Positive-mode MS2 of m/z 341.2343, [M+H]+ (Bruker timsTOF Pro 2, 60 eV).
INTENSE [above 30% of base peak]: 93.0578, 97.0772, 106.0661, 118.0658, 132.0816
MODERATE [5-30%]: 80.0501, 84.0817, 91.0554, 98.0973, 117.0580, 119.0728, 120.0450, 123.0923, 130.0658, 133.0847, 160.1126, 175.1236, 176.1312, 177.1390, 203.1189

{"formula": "C20H28N4O", "groups": "amide; pyridine; pyrazole", "smiles": "n1c(C)cc(C)n1C(C)CC(=O)N1CCCCCC1c1ccncc1", "name": "3-(3,5-dimethyl-1H-pyrazol-1-yl)-1-[2-(pyridin-4-yl)azepan-1-yl]butan-1-one"}
